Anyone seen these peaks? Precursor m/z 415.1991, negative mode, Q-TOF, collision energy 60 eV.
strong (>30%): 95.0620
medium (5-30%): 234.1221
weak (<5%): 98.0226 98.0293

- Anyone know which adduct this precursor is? [M+HCOO]-
- neutral_monoisotopic_mass: 370.2005
- What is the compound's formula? C20H26N4O3
- Top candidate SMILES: COc1ccccc1N1CC(C(=O)NCCCn2nc(C)cc2C)CC1=O
